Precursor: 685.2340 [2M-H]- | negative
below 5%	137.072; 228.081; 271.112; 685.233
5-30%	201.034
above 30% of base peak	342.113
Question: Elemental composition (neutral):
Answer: C14H21N3O5S
Question: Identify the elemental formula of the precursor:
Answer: C28H41N6O10S2-
Question: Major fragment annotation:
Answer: 342.113 C14H20N3O5S-
Question: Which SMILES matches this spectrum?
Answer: CC1(C)CCN(S(=O)(=O)c2cnn(C3CCOC3)c2)C1C(=O)O
Question: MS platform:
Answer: Bruker timsTOF Pro 2
Question: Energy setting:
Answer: 20/40/60 eV combined
Question: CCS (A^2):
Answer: 241.8
